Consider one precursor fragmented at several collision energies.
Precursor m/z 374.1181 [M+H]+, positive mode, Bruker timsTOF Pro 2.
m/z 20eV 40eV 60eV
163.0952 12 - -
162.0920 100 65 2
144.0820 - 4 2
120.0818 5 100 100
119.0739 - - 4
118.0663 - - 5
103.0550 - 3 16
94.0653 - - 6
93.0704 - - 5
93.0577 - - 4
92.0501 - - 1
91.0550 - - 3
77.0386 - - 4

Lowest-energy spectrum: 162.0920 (C10H12NO+) on top. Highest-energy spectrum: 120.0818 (C8H10N+) on top.
Note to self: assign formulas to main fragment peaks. 162.0920 C10H12NO+, 120.0818 C8H10N+, 103.0550 C8H7+
Molecular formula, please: C18H19N3O4S
Compound: N-(3-{1-[(1,2-benzoxazol-3-yl)methanesulfonamido]ethyl}phenyl)acetamide
Canonical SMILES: CC(=O)Nc1cccc(C(C)NS(=O)(=O)Cc2noc3ccccc23)c1
